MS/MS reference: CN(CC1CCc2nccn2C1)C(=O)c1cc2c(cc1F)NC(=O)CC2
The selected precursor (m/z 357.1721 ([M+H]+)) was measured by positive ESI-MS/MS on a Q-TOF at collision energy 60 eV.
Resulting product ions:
Abundant (over 30%): [192.046 [C10H7FNO2+]]
Less abundant (5 to 30%): [119.061 135.093 136.056 [C8H7FN+] 150.036 [C8H5FNO+] 164.051 [C9H7FNO+]]
Low abundance (up to 5%): [81.045 [C4H5N2+] 109.046 [C7H6F+] 120.069 [C7H8N2+] 121.077 122.041 [C7H5FN+] 133.077 135.049 [C8H6FN+]]
